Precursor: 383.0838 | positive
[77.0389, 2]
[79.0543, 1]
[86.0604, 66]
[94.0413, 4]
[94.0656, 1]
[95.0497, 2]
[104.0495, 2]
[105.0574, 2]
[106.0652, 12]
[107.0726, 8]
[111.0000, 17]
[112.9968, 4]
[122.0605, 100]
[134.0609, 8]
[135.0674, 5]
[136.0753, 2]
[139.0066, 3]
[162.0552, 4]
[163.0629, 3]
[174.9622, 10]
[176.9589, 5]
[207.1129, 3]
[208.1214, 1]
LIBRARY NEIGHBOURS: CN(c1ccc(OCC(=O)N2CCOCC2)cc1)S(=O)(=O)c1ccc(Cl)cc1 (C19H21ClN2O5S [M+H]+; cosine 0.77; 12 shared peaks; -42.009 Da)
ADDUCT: [M+H]+
FORMULA: C17H19ClN2O4S
SMILES: CCNC(=O)COc1ccc(N(C)S(=O)(=O)c2ccc(Cl)cc2)cc1
INSTRUMENT: Bruker timsTOF Pro 2
COLLISION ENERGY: 40 eV
CCS: 199.4
